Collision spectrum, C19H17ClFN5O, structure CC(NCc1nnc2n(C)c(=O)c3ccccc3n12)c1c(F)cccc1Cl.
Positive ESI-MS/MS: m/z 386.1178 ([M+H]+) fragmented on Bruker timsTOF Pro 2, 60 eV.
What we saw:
**abundant (30-100%)** 157.0224 [C8H7ClF+]; 201.0781
**less abundant (5-30%)** 101.0391 [C8H5+]; 116.0503; 121.0454 [C8H6F+]; 130.0290; 130.0659; 132.0453; 137.0160; 144.0449; 145.0419; 159.0566; 185.0718; 186.0544; 213.0779 [C11H9N4O+]
**low abundance (0-5%)** 89.0389; 102.0343; 129.0452; 155.0610; 158.0606
Ion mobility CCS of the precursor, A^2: 183.3
